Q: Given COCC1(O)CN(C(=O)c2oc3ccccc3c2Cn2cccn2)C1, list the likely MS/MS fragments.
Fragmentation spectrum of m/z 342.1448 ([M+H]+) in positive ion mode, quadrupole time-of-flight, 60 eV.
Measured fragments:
ProductMz = 159.045 131.049 103.055 77.039 186.056 115.055 102.047 130.066 141.070 197.071 170.061 91.055
rel. int. = 999 531 504 129 114 112 45 42 36 35 32 31
assignment = [C10H7O2+] [C9H7O+] [C8H7+] [C6H5+] [C11H8NO2+] [C9H7+] [C8H6+] [C9H8N+] - [C12H9N2O+] [C11H8NO+] [C7H7+]
Collision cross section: 181.8
